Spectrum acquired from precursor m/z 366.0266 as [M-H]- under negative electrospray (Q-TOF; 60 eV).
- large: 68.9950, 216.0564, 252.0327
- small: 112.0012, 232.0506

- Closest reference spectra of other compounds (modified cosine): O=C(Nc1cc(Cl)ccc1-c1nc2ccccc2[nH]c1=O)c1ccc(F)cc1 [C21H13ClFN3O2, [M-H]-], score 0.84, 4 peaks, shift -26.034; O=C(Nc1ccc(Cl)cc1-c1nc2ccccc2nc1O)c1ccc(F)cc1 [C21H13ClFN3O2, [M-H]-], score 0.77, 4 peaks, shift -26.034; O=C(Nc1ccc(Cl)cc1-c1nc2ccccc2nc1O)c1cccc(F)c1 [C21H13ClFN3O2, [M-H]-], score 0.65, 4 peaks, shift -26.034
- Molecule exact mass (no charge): 367.0335
- Which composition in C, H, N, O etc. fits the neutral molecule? C16H9ClF3N3O2
- What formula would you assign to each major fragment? 252.0327 C14H7ClN3-, 232.0506 C14H6N3O-, 216.0564 C14H6N3-, 112.0012 C2HF3NO-, 68.9950 CF3-
- Any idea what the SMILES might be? O=C(Nc1cc(Cl)ccc1-c1nc2ccccc2nc1O)C(F)(F)F
